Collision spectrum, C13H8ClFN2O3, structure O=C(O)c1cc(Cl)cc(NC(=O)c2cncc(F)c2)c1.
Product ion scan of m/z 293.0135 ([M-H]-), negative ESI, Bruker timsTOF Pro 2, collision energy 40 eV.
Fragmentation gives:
strong (>30%): 96.024 213.046
medium (5-30%): 89.025
Collision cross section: 167.5
